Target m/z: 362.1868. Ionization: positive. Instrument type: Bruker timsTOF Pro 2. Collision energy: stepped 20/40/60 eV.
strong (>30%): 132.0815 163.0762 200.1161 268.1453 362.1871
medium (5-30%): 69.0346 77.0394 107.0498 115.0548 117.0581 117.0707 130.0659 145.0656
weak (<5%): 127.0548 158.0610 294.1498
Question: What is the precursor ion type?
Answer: [M+H]+
Question: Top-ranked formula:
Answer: C22H23N3O2
Question: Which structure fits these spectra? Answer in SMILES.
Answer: O=C(CCCOc1ccccc1)N1CC(n2cccn2)Cc2ccccc21
Question: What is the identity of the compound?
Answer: 4-phenoxy-1-[3-(1H-pyrazol-1-yl)-1,2,3,4-tetrahydroquinolin-1-yl]butan-1-one
